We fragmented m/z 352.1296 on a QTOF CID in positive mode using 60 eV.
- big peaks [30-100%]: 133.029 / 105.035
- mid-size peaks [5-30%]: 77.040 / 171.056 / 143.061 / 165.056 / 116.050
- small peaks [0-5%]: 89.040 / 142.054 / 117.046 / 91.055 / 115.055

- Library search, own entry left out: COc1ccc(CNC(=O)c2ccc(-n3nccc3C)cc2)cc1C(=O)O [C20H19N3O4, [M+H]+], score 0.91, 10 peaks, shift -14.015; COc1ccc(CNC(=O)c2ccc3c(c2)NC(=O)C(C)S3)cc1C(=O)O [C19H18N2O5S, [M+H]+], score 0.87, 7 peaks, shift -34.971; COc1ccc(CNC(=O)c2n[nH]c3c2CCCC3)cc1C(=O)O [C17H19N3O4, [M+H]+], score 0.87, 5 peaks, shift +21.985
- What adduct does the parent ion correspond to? [M+H]+
- Formula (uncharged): C19H17N3O4
- Label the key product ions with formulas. 171.056 C10H7N2O+, 143.061 C9H7N2+, 133.029 C8H5O2+, 105.035 C7H5O+, 77.040 C6H5+
- Neutral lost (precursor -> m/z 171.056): C9H11NO3
- Anyone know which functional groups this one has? carboxylic acid, amide, methoxy, benzene ring, pyrazole
- Structure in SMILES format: COc1ccc(CNC(=O)c2ccc(-n3cccn3)cc2)cc1C(=O)O
- Identified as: 2-methoxy-5-({[4-(1H-pyrazol-1-yl)phenyl]formamido}methyl)benzoic acid
